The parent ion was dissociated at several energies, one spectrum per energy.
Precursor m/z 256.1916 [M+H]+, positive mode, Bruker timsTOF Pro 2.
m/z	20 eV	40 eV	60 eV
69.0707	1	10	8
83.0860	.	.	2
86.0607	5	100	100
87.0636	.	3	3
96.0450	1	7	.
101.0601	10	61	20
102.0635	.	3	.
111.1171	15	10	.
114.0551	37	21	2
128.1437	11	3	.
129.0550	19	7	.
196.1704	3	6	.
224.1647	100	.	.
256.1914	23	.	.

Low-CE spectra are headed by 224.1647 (C13H22NO2+); high-CE spectra are headed by 86.0607 (C4H8NO+).
{"fragments": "224.1647 C13H22NO2+, 129.0550 C6H9O3+, 128.1437 C8H18N+, 114.0551 C5H8NO2+, 111.1171 C8H15+, 101.0601 C5H9O2+, 86.0607 C4H8NO+, 69.0707 C5H9+", "formula": "C14H25NO3", "smiles": "COC(=O)CCCC(=O)NC1CCC(C)(C)CC1", "name": "methyl 4-[(4,4-dimethylcyclohexyl)carbamoyl]butanoate"}
